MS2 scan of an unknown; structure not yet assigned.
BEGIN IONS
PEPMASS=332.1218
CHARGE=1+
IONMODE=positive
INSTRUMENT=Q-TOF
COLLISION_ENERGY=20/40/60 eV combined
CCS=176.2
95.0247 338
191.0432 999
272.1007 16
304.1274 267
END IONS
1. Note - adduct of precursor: [M+H-NH3]+
2. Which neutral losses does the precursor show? CO (carbon monoxide) to 304.1274
3. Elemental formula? C14H19F3N4O3
4. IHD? 6
5. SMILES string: COCC1(C(N)=O)CCCN1C(=O)c1cnn(CCC(F)(F)F)c1
